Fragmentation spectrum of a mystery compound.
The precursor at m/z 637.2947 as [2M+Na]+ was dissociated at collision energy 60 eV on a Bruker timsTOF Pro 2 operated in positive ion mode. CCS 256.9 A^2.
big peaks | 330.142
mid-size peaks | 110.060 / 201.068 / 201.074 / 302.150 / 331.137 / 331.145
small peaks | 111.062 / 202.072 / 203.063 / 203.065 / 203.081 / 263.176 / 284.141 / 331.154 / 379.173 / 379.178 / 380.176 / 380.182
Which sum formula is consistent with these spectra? C15H21N3O4. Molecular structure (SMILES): COc1ccc(N(C)C(=O)CN2CCCCC(O)C2=O)cn1.
